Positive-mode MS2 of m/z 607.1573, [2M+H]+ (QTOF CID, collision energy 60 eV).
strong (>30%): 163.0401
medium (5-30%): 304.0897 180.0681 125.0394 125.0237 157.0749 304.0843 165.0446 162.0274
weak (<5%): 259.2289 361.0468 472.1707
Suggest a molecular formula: C15H13NO6
SMILES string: O=C(O)c1ccc(CNC(=O)c2cccc3c2OCCO3)o1
Can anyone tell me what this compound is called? 5-{[(2,3-dihydro-1,4-benzodioxin-5-yl)formamido]methyl}furan-2-carboxylic acid
